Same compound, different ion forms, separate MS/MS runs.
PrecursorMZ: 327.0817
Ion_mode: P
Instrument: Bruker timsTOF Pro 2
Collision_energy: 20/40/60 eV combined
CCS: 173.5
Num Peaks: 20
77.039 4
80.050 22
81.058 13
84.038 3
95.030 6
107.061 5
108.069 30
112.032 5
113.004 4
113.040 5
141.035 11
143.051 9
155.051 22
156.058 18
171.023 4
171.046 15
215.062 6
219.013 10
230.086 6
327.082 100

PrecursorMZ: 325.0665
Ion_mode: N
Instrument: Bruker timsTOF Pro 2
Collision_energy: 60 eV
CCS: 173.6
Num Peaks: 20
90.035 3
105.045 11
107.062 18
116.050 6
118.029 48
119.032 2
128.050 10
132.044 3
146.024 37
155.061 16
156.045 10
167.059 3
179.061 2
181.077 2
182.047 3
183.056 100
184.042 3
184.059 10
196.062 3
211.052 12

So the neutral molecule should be 326.0744 from 327.0817 as [M+H]+, 326.0738 from 325.0665 as [M-H]-.
Composition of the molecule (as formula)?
C14H15FN2O4S
Fragment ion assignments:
from the [M-H]- precursor, 107.062 C6H7N2-, 105.045 C6H5N2-, 90.035 C6H4N-
What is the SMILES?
COc1cc(F)c(S(=O)(=O)Nc2cc(C)ccn2)cc1OC
